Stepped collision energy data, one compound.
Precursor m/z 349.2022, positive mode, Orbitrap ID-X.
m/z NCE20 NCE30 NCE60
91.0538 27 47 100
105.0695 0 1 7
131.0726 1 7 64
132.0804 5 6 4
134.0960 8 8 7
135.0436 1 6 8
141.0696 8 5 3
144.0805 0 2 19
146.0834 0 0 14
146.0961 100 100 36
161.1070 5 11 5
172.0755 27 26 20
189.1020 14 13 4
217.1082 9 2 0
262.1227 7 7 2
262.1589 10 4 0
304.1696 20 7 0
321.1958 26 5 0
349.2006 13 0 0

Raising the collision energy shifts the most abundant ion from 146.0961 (C10H12N+) to 91.0538 (C7H7+).
1. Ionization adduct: [M+H]+
2. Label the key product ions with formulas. 146.0961 C10H12N+, 144.0805 C10H10N+, 131.0726 C9H9N+, 91.0538 C7H7+
3. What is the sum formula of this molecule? C21H24N4O
4. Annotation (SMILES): Cc1ccc(-n2cc(C(=O)NC(C)CCc3ccccc3)nn2)cc1C
